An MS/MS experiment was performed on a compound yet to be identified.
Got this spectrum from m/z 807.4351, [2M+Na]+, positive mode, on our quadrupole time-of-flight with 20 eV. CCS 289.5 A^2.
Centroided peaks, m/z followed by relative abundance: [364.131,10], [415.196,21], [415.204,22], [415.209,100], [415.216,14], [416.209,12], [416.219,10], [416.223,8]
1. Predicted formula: C23H28N4O2
2. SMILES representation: CCNC(=O)C1(NCc2nc3ccccc3n2-c2ccc(OC)cc2)CCCC1
3. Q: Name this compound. N-ethyl-1-({[1-(4-methoxyphenyl)-1H-1,3-benzodiazol-2-yl]methyl}amino)cyclopentane-1-carboxamide
